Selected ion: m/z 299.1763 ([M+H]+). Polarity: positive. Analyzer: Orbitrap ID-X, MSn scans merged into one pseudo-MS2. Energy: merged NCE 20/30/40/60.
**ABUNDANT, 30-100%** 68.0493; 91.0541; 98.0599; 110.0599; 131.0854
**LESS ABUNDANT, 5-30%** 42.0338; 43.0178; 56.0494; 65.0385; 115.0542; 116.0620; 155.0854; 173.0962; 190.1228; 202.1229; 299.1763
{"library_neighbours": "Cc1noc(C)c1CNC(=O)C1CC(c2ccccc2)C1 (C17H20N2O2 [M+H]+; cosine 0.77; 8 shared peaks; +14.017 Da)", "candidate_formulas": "C16H27O3P (-2.5 ppm), C18H22N2O2 (+3.0 ppm), C12H24F2N2O4 (-4.7 ppm); 12 CHNOPSFCl formulas within 5 ppm", "formula": "C18H22N2O2", "fragments": "131.0854 C10H11+, 110.0599 C6H8NO+, 98.0599 C5H8NO+, 91.0541 C7H7+, 68.0493 C4H6N+", "smiles": "Cc1noc(C)c1CNC(=O)CC1CCCc2ccccc21"}
